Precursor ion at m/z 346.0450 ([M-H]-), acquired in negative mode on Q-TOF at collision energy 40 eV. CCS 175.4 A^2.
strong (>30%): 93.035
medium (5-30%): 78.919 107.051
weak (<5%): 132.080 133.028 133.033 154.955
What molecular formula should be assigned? C17H18BrNO2
Substructure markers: 78.919 = bromide
Assigned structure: CCC(NC(=O)COc1ccccc1)c1ccc(Br)cc1
Substance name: N-[1-(4-bromophenyl)propyl]-2-phenoxyacetamide
